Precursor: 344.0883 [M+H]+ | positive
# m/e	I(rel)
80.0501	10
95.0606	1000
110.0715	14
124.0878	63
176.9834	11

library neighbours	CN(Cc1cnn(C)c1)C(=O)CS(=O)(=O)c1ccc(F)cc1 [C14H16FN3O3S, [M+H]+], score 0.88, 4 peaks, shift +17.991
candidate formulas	C8H14F5N3O6 (+2.2 ppm), C14H15F2N3O3S (+2.3 ppm), C17H11F6N (+4.2 ppm), C10H19F5NO2PS (+4.7 ppm), C22H14FNS (-6.0 ppm); 89 CHNOPSFCl formulas within 10 ppm
formula	C14H15F2N3O3S
fragments	95.0606 C5H7N2+
smiles	CN(Cc1cnn(C)c1)C(=O)CS(=O)(=O)c1ccc(F)c(F)c1
name	2-(3,4-difluorobenzenesulfonyl)-N-methyl-N-[(1-methyl-1H-pyrazol-4-yl)methyl]acetamide
instrument	Bruker timsTOF Pro 2
collision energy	40 eV
ccs	173.6
